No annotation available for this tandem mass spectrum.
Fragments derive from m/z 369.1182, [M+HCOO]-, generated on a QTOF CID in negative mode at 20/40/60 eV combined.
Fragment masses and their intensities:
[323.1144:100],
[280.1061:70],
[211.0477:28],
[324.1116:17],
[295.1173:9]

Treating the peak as [M+HCOO]- leaves a neutral of 369.1182 - 44.9982 = 324.1200 Da.
Taking C15H15F3N4O from the 58 candidates at 10 ppm (+0.6 ppm error, RDBE 9).
The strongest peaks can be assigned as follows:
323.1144 C15H14F3N4O-, loss of formic acid from the adduct (CH2O2)
295.1173 C14H14F3N4-, loss of C2H2O3
280.1061 C14H13F3N3-, loss of C2H3NO3
211.0477 C10H6F3N2-, loss of C6H10N2O3
Structure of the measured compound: 4-[2-(trifluoromethyl)quinolin-4-yl]piperazine-2-carboxamide, C15H15F3N4O, N1CCN(c2cc(C(F)(F)F)nc3ccccc23)CC1C(N)=O.
